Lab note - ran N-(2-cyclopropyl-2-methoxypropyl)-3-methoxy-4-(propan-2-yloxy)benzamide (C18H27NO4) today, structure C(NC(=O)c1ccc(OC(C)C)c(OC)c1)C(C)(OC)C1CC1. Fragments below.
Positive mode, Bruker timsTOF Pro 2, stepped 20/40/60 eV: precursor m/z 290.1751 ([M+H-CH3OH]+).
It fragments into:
[77.040,3] [C6H5+] / [108.022,10] [C6H4O2+] / [123.045,16] [C7H7O2+] / [151.041,100] [C8H7O3+] / [193.087,39] [C11H13O3+]
[290.176,12] [C17H24NO3+]
